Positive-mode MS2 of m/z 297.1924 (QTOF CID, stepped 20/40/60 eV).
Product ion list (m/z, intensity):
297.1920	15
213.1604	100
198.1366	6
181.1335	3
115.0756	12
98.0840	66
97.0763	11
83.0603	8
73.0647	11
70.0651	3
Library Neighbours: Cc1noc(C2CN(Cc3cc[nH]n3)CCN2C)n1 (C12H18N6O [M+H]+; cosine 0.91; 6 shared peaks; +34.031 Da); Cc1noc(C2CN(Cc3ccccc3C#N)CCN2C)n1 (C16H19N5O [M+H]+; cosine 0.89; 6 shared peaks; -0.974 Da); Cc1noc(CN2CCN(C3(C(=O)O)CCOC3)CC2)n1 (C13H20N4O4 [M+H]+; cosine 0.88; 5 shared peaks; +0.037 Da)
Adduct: [M+H]+
Formula: C14H24N4O3
Precursor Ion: C14H25N4O3+
Fragments: 213.1604 C11H21N2O2+, 198.1366 C10H18N2O2+, 115.0756 C6H11O2+, 98.0840 C5H10N2+, 97.0763 C5H9N2+, 83.0603 C4H7N2+, 73.0647 C4H9O+, 70.0651 C4H8N+
Rdbe: 5
Groups: ester; methoxy; tertiary amine; piperazine
Smiles: COC(=O)CC(C)CN1CCN(C)C(c2nc(C)no2)C1
